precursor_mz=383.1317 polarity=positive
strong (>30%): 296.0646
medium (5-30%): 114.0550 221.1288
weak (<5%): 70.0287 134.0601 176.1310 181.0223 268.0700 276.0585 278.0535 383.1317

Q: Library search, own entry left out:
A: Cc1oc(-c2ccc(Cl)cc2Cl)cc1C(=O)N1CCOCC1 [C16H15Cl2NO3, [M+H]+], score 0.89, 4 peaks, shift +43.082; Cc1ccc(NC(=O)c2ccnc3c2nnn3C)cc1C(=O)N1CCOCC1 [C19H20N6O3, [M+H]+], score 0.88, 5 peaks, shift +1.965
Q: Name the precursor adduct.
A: [M+H]+
Q: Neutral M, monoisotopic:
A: 382.1253
Q: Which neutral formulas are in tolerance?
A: C14H23F5O4S (+1.8 ppm), C17H17F3N4O3 (-2.2 ppm), C18H21F2N2O3P (-3.6 ppm), C19H21ClF2N2O2 (-4.0 ppm), C19H20F2O6 (+4.3 ppm); 71 CHNOPSFCl formulas within 5 ppm
Q: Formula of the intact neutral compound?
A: C17H17F3N4O3
Q: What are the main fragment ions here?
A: 296.0646 C13H9F3N3O2+, 221.1288 C12H17N2O2+, 114.0550 C5H8NO2+
Q: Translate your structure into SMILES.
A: Cc1c(NC(=O)c2cc(C(F)(F)F)[nH]n2)cccc1C(=O)N1CCOCC1
Q: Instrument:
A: Orbitrap ID-X
Q: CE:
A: NCE 30%
